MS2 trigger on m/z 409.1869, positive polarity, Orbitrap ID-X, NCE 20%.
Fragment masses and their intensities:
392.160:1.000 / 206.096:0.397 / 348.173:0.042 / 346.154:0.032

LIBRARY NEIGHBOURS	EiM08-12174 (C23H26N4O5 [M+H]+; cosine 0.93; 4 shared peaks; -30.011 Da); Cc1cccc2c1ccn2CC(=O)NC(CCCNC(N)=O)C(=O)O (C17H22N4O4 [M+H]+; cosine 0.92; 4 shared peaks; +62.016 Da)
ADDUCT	[M+H]+
FORMULA	C22H24N4O4
FRAGMENTS	392.160 C22H22N3O4+, 346.154 C21H20N3O2+, 206.096 C15H12N+
NEUTRAL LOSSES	H3N (ammonia) to 392.160
GROUPS	carboxylic acid, amide, urea, benzene ring, indole
SMILES	NC(=O)NCCCC(NC(=O)Cn1c(-c2ccccc2)cc2ccccc21)C(=O)O
NAME	EiM08-07336
